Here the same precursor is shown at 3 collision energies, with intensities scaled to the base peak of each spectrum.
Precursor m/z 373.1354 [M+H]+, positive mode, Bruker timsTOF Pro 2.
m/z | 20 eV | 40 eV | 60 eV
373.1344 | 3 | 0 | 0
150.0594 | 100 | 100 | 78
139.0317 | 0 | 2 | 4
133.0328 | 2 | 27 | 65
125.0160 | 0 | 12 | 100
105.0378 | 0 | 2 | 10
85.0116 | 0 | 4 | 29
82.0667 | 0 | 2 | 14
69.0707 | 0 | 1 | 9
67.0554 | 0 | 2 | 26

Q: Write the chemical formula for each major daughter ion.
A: 150.0594 C5H12NO2S+, 133.0328 C5H9O2S+, 85.0116 C4H5S+, 82.0667 C5H8N+, 67.0554 C5H7+
Q: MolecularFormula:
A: C17H25ClN2O3S
Q: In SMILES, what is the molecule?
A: CC(C)C(CNC(=O)NCC1CCCS1(=O)=O)c1ccc(Cl)cc1
Q: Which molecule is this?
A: 1-[2-(4-chlorophenyl)-3-methylbutyl]-3-[(1,1-dioxo-1lambda6-thiolan-2-yl)methyl]urea
